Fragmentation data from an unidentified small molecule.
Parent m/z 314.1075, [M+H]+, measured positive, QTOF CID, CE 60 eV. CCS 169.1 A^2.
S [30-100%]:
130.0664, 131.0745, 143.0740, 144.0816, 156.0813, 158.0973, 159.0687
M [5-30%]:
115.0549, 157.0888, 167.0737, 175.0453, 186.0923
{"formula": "C15H15N5OS", "smiles": "O=C(Cn1cncn1)Nc1nc2c3c(ccc2s1)CCCC3"}
